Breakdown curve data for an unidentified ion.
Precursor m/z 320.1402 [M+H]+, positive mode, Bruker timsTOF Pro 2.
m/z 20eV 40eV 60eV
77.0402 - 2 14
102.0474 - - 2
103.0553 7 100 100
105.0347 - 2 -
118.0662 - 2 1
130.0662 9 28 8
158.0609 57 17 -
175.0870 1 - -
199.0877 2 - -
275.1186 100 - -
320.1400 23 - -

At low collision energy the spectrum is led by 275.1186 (C18H15N2O+); at high energy, 103.0553 (C8H7+) takes over.
1. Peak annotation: 275.1186 C18H15N2O+, 158.0609 C10H8NO+, 130.0662 C9H8N+, 103.0553 C8H7+, 77.0402 C6H5+
2. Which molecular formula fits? C19H17N3O2
3. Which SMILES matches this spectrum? NC(=O)C1Cc2ccccc2N1Cc1coc(-c2ccccc2)n1
